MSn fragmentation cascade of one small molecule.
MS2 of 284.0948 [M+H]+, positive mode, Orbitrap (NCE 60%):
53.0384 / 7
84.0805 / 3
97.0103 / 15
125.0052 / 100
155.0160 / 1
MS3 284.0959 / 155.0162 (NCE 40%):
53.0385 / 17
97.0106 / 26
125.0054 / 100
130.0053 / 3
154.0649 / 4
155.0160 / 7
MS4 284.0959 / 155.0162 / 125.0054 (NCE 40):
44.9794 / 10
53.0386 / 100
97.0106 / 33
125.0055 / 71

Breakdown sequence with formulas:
C13H18NO4S+, minus C6H11NO2 gives C7H7O2S+, minus CH2O gives C6H5OS+
{"formula": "C13H17NO4S", "smiles": "C(=O)(c1sccc1COC)N1CCCC(C(=O)O)C1"}
